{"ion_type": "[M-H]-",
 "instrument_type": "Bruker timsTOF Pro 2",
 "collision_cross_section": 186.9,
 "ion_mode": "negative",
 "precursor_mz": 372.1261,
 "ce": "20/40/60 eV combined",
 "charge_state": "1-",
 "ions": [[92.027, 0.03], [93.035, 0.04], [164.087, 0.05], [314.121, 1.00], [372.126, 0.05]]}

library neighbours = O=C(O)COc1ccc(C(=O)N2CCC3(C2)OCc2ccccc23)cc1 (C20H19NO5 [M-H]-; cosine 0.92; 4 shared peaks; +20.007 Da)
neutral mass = 373.1326
formula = C20H20FNO5
fragments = 314.121 C18H17FNO3-, 164.087 C10H11FN-, 93.035 C6H5O-
smiles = Cc1cc(C2CN(C(=O)c3ccc(OCC(=O)O)cc3)CCO2)ccc1F
name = 2-{4-[2-(4-fluoro-3-methylphenyl)morpholine-4-carbonyl]phenoxy}acetic acid
